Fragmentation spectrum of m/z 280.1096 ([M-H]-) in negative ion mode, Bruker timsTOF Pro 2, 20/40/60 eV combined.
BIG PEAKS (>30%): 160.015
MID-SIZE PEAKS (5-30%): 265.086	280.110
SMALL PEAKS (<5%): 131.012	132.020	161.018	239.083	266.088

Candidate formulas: C8H17ClFN7O (+0.6 ppm), C9H15N9S (-0.8 ppm), C16H15N3O2 (+1.6 ppm), C11H16ClN7 (+4.6 ppm), C9H12FN9O (+7.1 ppm); 21 CHNOPSFCl formulas within 10 ppm. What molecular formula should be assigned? C16H15N3O2. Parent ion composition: C16H14N3O2-. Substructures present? amide, benzene ring, pyridine. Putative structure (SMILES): CC(C(=O)Nc1cnc2onc(C)c2c1)c1ccccc1.
